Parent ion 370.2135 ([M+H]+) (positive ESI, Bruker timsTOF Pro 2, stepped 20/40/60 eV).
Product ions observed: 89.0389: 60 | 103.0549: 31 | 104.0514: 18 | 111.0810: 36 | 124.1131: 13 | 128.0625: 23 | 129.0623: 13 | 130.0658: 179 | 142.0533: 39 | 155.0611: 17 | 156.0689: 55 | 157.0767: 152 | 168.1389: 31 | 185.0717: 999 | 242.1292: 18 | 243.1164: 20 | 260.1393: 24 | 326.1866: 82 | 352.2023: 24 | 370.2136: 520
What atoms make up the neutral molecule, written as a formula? C21H27N3O3. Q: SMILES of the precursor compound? Cc1cc(C(=O)N2CC(C)OC3(CCOC(C)C3)C2)ccc1-n1cccn1. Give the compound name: 2,8-dimethyl-4-[3-methyl-4-(1H-pyrazol-1-yl)benzoyl]-1,9-dioxa-4-azaspiro[5.5]undecane.
